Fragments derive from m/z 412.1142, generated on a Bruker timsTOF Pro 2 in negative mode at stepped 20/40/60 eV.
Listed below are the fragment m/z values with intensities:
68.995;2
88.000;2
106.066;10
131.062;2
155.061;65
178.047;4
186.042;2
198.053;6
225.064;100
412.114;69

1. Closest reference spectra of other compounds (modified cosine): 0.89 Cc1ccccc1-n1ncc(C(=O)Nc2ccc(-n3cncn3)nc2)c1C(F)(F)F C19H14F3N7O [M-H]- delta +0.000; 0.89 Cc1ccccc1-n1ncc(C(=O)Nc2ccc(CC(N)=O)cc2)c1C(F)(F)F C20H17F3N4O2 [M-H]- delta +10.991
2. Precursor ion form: [M-H]-
3. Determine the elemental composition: C19H14F3N7O
4. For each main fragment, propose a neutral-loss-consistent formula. 225.064 C11H8F3N2-, 155.061 C10H7N2-
5. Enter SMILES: Cc1cccc(-n2ncc(C(=O)Nc3ccc(-n4nccn4)nc3)c2C(F)(F)F)c1
